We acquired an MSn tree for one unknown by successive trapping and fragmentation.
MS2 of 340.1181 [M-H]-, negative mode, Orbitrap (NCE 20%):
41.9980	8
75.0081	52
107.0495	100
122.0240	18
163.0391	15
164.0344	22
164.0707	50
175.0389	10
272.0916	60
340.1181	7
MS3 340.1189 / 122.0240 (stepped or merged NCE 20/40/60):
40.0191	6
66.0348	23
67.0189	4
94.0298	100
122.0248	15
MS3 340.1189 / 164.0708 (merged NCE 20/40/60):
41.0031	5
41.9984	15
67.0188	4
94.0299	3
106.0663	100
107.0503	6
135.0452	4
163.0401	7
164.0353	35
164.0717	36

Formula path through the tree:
C19H18NO5-, minus C13H14O3 gives C6H4NO2-
C19H18NO5-, minus C10H8O3 gives C9H10NO2-
formula: C19H19NO5
smiles: Cc1ccccc1OCC(=O)NCC(O)(c1ccoc1)c1ccco1
